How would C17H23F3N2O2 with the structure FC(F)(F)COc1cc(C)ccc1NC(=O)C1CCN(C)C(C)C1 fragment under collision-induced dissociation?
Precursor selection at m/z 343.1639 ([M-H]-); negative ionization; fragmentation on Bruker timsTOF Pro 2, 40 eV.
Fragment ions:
strong (>30%): 144.046 [C9H6NO-]
medium (5-30%): 116.050 [C8H6N-] 148.040 [C8H6NO2-] 164.050
CCS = 182.7
